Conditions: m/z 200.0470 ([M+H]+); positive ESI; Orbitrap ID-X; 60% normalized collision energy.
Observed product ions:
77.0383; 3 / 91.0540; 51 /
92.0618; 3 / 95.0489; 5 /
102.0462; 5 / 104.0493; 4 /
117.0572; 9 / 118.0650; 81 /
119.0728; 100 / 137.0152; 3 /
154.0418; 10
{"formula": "C9H10ClNO2", "smiles": "c1cccc(Cl)c1CC(N)C(=O)O"}
